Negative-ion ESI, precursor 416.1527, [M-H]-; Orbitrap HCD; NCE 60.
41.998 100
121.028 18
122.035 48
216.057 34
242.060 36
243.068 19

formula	C23H20FN5O2
precursor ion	C23H19FN5O2-
diagnostic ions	41.998 = cyanate
smiles	Cc1nc(-c2noc(-c3ccc(F)cc3)n2)cn1CC(=O)Nc1ccc2c(c1)CCC2
